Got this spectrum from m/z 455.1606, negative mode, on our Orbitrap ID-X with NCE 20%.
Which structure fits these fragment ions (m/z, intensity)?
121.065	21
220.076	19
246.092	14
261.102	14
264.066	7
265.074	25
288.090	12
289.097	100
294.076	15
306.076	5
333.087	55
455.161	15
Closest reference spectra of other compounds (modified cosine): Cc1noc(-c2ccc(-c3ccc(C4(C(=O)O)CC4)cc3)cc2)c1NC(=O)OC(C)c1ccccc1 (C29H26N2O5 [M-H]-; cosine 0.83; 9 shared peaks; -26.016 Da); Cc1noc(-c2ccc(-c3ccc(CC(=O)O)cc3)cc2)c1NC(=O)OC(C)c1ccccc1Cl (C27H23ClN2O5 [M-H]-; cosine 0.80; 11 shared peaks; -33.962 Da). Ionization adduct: [M-H]-. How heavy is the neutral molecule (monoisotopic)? 456.1685. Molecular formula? C27H24N2O5. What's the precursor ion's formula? C27H23N2O5-. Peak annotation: 333.087 C19H13N2O4-; 306.076 C18H12NO4-; 289.097 C18H13N2O2-; 261.102 C17H13N2O-; 246.092 C17H12NO-; 121.065 C8H9O-. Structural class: Benzenoids > Benzene and substituted derivatives > Biphenyls and derivatives. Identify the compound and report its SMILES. Cc1noc(-c2ccc(-c3ccc(CC(=O)O)cc3)cc2)c1NC(=O)OC(C)c1ccccc1.
